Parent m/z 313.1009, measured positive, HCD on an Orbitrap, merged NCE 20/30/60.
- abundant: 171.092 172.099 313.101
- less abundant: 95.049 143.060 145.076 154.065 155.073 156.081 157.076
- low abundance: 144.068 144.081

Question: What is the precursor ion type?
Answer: [M+H]+
Question: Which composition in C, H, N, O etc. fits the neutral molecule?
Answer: C17H16N2O2S
Question: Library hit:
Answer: 4-(phenylsulfonyl)-1,2,3,4-tetrahydrocyclopenta[b]indol-8-amine
Question: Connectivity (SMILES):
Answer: Nc1cccc2c1c1c(n2S(=O)(=O)c2ccccc2)CCC1
